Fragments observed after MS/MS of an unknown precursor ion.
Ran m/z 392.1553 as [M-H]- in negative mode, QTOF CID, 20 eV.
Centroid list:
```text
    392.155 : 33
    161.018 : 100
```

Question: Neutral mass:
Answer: 393.1623
Question: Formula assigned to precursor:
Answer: C21H22N5OS-
Question: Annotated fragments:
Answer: 161.018 C8H5N2S-
Question: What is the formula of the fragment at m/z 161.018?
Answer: C8H5N2S-
Question: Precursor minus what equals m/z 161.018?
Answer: C13H17N3O
Question: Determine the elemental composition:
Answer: C21H23N5OS
Question: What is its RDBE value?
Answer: 13
Question: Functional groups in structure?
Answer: amide; tertiary amine; aniline nitrogen; benzene ring; pyridine; piperazine; thiazole
Question: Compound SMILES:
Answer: CCN1CCN(c2cccc(NC(=O)c3cnc(-c4ccncc4)s3)c2)CC1
